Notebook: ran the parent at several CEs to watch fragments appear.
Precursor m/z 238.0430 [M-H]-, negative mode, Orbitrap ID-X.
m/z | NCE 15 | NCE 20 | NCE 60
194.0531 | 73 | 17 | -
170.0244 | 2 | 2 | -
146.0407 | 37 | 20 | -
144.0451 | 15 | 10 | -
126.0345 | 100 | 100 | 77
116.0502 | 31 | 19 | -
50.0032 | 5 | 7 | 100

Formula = C10H7F2N3O2
Smiles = O=C(O)c1nnn(-c2ccccc2)c1C(F)F
Name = 5-(difluoromethyl)-1-phenyl-1H-1,2,3-triazole-4-carboxylic acid
